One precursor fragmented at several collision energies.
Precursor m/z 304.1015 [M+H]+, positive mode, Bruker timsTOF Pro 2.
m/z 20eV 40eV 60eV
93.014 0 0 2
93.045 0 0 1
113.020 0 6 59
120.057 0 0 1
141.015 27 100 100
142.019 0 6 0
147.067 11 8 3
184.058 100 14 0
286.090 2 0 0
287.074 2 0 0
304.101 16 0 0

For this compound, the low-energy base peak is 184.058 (C9H8F2NO+) and the high-energy base peak is 141.015 (C7H3F2O+).
Q: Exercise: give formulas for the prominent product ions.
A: 184.058 C9H8F2NO+; 141.015 C7H3F2O+; 113.020 C6H3F2+
Q: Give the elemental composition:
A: C14H11F2N5O
Q: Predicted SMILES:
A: c1(F)cccc(F)c1C(=O)NCCNc1nccnc1C#N
Q: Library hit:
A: N-{2-[(3-cyanopyrazin-2-yl)amino]ethyl}-2,6-difluorobenzamide
